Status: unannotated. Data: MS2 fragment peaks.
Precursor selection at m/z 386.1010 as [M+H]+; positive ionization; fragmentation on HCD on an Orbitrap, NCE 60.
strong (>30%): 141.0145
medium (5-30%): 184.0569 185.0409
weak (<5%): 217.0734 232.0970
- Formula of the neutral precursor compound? C18H15F4NO4
- Suggested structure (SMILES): O=C(NCCOCCOC(=O)c1ccc(F)c(F)c1)c1ccc(F)c(F)c1
